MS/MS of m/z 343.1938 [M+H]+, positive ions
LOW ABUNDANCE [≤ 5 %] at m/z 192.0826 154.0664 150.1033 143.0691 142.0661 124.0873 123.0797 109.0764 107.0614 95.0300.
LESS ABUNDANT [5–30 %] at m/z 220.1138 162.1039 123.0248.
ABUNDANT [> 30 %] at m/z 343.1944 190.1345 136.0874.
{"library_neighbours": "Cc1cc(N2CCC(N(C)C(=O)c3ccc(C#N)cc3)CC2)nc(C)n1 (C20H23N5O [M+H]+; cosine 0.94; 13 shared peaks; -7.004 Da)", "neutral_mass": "342.1856", "candidate_formulas": "C18H28ClFN2O (-2.6 ppm), C19H23FN4O (+2.7 ppm), C15H32Cl2N2O2 (+7.1 ppm); 41 CHNOPSFCl formulas within 10 ppm", "formula": "C19H23FN4O", "groups": "amide; benzene ring; piperidine; pyrimidine; aryl fluoride", "smiles": "Cc1cc(N2CCC(N(C)C(=O)c3cccc(F)c3)CC2)nc(C)n1", "instrument": "Bruker timsTOF Pro 2", "collision_energy": "40 eV", "ccs": "188.2"}
